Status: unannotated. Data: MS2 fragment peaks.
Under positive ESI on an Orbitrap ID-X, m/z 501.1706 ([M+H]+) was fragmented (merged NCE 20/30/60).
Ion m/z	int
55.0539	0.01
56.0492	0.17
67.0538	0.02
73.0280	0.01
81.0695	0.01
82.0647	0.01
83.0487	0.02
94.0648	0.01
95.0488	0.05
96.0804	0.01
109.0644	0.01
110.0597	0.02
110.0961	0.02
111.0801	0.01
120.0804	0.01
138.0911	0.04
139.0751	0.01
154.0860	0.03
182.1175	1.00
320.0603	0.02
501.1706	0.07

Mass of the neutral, [M+H]+ basis: 501.1706 - 1.0073 = 500.1633 Da
Formula: C25H26ClFN4O4, +1.3 ppm, RDBE 14 (one of 213 candidates at 5 ppm).
Assign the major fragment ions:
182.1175 C10H16NO2+, loss of C15H11ClFN3O2
138.0911 C8H12NO+, loss of C17H15ClFN3O3
95.0488 C6H7O+, loss of C19H20ClFN4O3
56.0492 C3H6N+, loss of C22H21ClFN3O4
Fragment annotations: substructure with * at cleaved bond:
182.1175 *CCN1CC2(CC2)C2(C1)OCCO2
Everything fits Simotinib, C25H26ClFN4O4, SMILES COc1cc2ncnc(Nc3ccc(F)c(Cl)c3)c2cc1OCCN1CC2(CC2)C2(C1)OCCO2.
